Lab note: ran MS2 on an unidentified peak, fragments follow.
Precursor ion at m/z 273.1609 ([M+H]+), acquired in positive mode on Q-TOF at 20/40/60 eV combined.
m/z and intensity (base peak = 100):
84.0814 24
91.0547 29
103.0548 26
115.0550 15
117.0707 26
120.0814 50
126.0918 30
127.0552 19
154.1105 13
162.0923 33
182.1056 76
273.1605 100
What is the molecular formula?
C16H20N2O2
Can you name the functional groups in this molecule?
lactam; benzene ring
Output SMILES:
O=C1CCN(CC2CC2)C(=O)C(Cc2ccccc2)N1
